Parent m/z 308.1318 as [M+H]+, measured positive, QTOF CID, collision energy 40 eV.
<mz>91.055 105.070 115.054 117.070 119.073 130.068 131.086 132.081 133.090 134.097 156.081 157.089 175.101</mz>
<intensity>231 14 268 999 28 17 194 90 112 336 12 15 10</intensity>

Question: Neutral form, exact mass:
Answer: 307.1242
Question: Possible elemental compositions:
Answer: C16H21NO3S (+1.0 ppm), C9H15F6N5 (+4.4 ppm), C7H20F2N5O4P (+7.9 ppm); 33 CHNOPSFCl formulas within 10 ppm
Question: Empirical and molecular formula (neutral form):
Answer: C16H21NO3S
Question: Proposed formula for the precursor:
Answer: C16H22NO3S+
Question: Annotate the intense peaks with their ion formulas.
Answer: 134.097 C9H12N+, 117.070 C9H9+, 115.054 C9H7+
Question: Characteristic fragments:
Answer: 91.055 = benzyl/tropylium
Question: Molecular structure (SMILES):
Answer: S(=O)(=O)(CC(=O)NC1CC1c1ccccc1)C1CCCC1
